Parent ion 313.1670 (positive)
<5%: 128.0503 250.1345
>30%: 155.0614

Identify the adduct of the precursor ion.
[M+H]+
Formula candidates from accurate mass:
C10H20N10S (+1.3 ppm), C17H20N4O2 (+3.5 ppm), C13H26ClFN2O3 (-6.0 ppm); 31 CHNOPSFCl formulas within 10 ppm
Provide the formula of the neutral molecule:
C17H20N4O2
Structure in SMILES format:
N#Cc1c(CN2CCCC(O)(CC(N)=O)C2)cn2ccccc12
Which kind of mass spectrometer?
Bruker timsTOF Pro 2
CE:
40 eV
CCS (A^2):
172.8
